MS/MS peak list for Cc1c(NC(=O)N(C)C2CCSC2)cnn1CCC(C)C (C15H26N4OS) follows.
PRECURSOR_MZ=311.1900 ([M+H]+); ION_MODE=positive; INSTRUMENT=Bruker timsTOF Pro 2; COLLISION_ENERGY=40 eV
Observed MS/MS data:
87.0268	10
124.0514	73
194.1297	100
Ion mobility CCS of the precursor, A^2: 180.4
